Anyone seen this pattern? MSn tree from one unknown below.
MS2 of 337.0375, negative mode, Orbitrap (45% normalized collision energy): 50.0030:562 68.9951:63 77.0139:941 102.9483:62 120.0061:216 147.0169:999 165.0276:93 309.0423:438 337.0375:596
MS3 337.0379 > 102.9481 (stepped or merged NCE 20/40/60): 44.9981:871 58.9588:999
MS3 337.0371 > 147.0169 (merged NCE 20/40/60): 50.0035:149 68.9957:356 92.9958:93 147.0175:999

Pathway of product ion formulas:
C14H8F3N4OS- -(C9H6N2OS)-> C5H2F3N2-
- Which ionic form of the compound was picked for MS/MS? [M-H]-
- What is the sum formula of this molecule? C14H9F3N4OS
- Give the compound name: N-(4-methyl-1,3-benzothiazol-2-yl)-4-(trifluoromethyl)pyrimidine-2-carboxamide
- Report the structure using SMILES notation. Cc1cccc2sc(NC(=O)c3nccc(C(F)(F)F)n3)nc12
